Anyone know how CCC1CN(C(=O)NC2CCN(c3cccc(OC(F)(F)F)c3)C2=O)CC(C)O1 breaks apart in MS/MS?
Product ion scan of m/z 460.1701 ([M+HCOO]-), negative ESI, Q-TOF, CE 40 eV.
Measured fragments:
LARGE (above 30% of base peak):
285.050 [C12H8F3N2O3-],229.060 [C10H8F3N2O-]
MEDIUM (5-30%):
197.128 [C10H17N2O2-],128.108 [C7H14NO-],225.122,176.030
SMALL (below 5%):
414.159,202.049 [C9H7F3NO-],84.992,197.135
CCS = 210.4
